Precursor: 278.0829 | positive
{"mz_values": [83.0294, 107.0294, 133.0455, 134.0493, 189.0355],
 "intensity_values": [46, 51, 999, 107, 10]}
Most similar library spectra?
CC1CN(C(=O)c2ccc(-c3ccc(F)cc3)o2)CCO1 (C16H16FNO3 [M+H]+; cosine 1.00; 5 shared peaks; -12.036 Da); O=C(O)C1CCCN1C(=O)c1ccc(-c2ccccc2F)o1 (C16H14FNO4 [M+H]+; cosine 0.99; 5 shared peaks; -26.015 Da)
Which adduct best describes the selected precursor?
[M+H]+
Neutral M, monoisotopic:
277.0750
Formula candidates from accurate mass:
C6H14ClF2N5O3 (+1.1 ppm), C14H12FNO4 (+2.1 ppm), C17H11NO3 (+6.2 ppm); 33 CHNOPSFCl formulas within 10 ppm
What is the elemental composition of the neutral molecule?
C14H12FNO4
Precursor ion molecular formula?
C14H13FNO4+
Which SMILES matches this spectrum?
O=C(O)CCNC(=O)c1ccc(-c2ccc(F)cc2)o1
Instrument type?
Bruker timsTOF Pro 2
Which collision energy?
60 eV
Collision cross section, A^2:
162.8
